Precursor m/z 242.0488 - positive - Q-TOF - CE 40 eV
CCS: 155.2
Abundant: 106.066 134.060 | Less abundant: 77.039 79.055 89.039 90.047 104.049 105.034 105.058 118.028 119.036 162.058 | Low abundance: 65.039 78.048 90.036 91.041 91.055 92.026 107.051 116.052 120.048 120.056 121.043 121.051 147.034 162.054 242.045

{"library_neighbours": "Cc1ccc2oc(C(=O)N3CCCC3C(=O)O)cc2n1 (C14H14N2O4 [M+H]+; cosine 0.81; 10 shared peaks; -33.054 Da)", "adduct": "[M+H-CH3OH]+", "candidate_formulas": "C6H14Cl2FN7 (+2.1 ppm), C11H15NO5S (+2.4 ppm), C7H14F2N3O4P (-4.6 ppm), C7H6F3N9 (-7.6 ppm), C7H9ClFN9 (+8.8 ppm); 32 CHNOPSFCl formulas within 10 ppm", "formula": "C11H15NO5S", "precursor_ion": "C10H12NO4S+", "fragments": "134.060 C8H8NO+, 106.066 C7H8N+, 89.039 C7H5+", "diagnostic_ions": "107.051 = hydroxybenzyl; 105.034 = benzoyl; 91.055 = benzyl/tropylium; 77.039 = phenyl", "smiles": "COC(=O)c1cc(CNS(C)(=O)=O)ccc1OC"}
